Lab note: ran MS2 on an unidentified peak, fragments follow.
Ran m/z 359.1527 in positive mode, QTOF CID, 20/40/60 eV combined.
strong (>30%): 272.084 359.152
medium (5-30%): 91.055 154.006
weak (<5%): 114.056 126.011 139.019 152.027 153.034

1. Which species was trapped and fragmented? [M+H]+
2. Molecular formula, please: C20H23ClN2O2
3. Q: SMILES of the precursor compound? O=C(c1ccc(NCCCc2ccccc2)cc1Cl)N1CCOCC1
